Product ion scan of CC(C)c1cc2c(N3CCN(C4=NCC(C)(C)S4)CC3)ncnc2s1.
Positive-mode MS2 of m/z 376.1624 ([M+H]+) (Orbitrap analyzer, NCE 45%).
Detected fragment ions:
**+ (0-5%)** 305.089 [C14H17N4S2+]	70.065 [C4H8N+]	263.133 [C13H19N4S+]	376.163 [C18H26N5S2+]
**++ (5-30%)** 157.080 [C7H13N2S+]	231.083 [C12H13N3S+]	288.128 [C14H18N5S+]	183.095 [C9H15N2S+]	205.067 [C10H11N3S+]
**+++ (30-100%)** 220.091 [C11H14N3S+]	246.106 [C13H16N3S+]
